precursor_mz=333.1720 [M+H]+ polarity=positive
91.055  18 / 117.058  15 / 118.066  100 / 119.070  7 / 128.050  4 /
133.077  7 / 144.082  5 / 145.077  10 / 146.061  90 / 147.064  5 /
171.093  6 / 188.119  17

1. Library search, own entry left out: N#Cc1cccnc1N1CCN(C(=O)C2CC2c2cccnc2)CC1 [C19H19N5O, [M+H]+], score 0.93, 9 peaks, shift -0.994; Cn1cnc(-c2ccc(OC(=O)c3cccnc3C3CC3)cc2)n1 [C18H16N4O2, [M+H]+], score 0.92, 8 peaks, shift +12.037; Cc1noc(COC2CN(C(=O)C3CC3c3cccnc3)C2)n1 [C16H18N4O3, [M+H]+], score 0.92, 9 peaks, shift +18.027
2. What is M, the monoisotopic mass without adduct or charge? 332.1637
3. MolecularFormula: C20H20N4O
4. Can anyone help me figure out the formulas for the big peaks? 188.119 C11H14N3+, 171.093 C11H11N2+, 146.061 C9H8NO+, 145.077 C9H9N2+, 133.077 C8H9N2+, 118.066 C8H8N+, 117.058 C8H7N+, 91.055 C7H7+
5. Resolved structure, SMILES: N#Cc1ccccc1N1CCN(C(=O)C2CC2c2cccnc2)CC1
6. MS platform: Bruker timsTOF Pro 2
7. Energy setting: 40 eV
8. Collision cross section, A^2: 176.9
